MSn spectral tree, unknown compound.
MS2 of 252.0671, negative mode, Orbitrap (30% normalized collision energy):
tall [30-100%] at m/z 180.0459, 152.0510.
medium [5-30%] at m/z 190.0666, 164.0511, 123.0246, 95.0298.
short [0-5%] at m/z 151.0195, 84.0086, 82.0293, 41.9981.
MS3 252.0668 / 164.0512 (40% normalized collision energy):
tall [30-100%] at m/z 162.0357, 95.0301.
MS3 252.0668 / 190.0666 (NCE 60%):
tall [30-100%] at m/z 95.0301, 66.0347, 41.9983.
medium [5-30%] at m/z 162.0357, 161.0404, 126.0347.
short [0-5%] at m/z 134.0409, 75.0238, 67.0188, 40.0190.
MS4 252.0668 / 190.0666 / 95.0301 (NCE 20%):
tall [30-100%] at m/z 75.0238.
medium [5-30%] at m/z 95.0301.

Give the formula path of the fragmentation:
C12H11FNO4-, minus C3H4O3 gives C9H7FNO-
C12H11FNO4-, minus CH2O3 gives C11H9FNO-, minus C5H5NO gives C6H4F-
Which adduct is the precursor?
[M-H]-
Anyone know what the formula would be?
C12H12FNO4
2D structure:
O=C(O)C1CC(O)CN1C(=O)c1ccc(F)cc1
